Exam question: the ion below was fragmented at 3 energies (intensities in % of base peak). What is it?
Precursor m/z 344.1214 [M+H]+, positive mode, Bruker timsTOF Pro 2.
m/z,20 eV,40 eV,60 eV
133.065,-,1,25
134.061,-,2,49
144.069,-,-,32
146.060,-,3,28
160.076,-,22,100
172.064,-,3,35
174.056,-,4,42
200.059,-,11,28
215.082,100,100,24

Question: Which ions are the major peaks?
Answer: 215.082 C12H11N2O2+; 200.059 C11H8N2O2+; 144.069 C9H8N2+
Question: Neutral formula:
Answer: C18H15F2N3O2
Question: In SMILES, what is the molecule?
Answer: COc1cccc(-c2nc(C(=O)Nc3ccc(F)cc3F)c(C)[nH]2)c1
